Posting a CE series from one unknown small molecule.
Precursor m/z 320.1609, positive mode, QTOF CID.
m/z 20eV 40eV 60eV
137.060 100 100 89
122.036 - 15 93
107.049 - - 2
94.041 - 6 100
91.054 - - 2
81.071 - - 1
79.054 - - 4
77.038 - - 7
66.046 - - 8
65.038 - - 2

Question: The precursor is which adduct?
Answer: [M+H]+
Question: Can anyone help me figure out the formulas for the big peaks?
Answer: 137.060 C8H9O2+
Question: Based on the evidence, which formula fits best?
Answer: C16H21N3O4
Question: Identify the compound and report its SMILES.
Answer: c1(C)noc(CCCC(=O)N(C)Cc2ccc(OC)c(O)c2)n1
